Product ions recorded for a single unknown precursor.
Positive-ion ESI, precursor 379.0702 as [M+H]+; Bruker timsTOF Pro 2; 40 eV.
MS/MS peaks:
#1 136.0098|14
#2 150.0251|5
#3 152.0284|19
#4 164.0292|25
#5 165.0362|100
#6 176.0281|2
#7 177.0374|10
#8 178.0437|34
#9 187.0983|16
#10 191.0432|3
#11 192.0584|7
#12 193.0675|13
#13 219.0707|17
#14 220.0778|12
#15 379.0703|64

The [M+H]+ assignment implies a neutral mass of 379.0702 - 1.0073 = 378.0629 Da.
Of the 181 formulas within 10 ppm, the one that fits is C16H15FN4O2S2 (+2.3 ppm, RDBE 11).
Candidate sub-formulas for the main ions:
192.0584 C9H10N3S+, loss of C7H6FNO2S
178.0437 C8H8N3S+, loss of C8H8FNO2S
The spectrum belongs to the C16H15FN4O2S2 compound O=S(=O)(c1ccc(F)cc1)N1CCN(c2ncnc3ccsc23)CC1.
